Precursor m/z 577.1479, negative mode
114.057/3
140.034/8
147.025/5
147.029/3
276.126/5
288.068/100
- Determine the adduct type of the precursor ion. [2M-H]-
- Determine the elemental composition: C15H15NO3S
- What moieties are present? carboxylic acid; amide; benzene ring; thiophene
- Inferred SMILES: O=C(Cc1csc2ccccc12)NC1CC(C(=O)O)C1
- Proper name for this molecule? (1s,3s)-3-[2-(1-benzothiophen-3-yl)acetamido]cyclobutane-1-carboxylic acid
- MS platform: Bruker timsTOF Pro 2
- Collision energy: stepped 20/40/60 eV
- CCS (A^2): 230.6
